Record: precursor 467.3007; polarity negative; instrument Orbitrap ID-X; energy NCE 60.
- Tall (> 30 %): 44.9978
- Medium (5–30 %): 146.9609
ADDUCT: [M+HCOO]-
CANDIDATE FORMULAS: C23H44F2O2S (-1.2 ppm), C25H42O5 (-1.7 ppm), C18H42N6O3S (-3.3 ppm), C22H43FO6 (-4.4 ppm), C26H38N4O (-4.9 ppm); 16 CHNOPSFCl formulas within 5 ppm
FORMULA: C25H42O5
FRAGMENTS: 44.9978 CHO2-
CLASS: Lipids and lipid-like molecules > Steroids and steroid derivatives > Bile acids, alcohols and derivatives
NP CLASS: Terpenoids > Steroids
SMILES: COC(=O)CCC(C)C1CCC2C3C(O)CC4CC(O)CCC4(C)C3CC(O)C12C
NAME: Methyl cholate
